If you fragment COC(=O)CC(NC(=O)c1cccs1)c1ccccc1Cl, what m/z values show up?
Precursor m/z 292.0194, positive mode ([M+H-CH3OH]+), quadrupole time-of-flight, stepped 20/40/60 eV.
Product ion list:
# major [> 30 %]
110.9905
# moderate [5–30 %]
250.0089, 165.0096, 137.0159, 102.0463
# minor [≤ 5 %]
101.0373, 82.9941
Ion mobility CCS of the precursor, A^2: 158.5
